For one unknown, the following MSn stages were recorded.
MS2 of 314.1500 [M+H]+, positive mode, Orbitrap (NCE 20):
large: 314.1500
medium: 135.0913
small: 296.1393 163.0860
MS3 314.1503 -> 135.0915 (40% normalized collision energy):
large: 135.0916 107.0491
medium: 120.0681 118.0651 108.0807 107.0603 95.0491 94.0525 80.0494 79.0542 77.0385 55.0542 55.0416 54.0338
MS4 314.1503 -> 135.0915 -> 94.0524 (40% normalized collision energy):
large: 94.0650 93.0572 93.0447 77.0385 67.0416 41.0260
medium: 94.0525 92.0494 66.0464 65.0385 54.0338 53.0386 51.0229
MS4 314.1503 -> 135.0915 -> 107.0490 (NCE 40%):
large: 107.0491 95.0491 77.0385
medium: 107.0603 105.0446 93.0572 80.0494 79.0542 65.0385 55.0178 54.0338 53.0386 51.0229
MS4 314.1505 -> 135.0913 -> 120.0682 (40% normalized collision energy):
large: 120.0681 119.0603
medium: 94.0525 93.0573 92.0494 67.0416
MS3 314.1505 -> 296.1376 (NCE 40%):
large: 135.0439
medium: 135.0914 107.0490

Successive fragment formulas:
C17H20N3O3+ -(C9H9NO3)-> C8H11N2+ -(C3H5)-> C5H6N2+
C17H20N3O3+ -(C9H9NO3)-> C8H11N2+ -(CH3)-> C7H8N2+
C17H20N3O3+ -(H2O)-> C17H18N3O2+
- Formula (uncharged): C17H19N3O3
- Inferred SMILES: O=C(Cc1cn2c(n1)CCCC2)NCc1ccc(C(=O)O)cc1
- Which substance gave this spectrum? 4-[(2-{5H,6H,7H,8H-imidazo[1,2-a]pyridin-2-yl}acetamido)methyl]benzoic acid
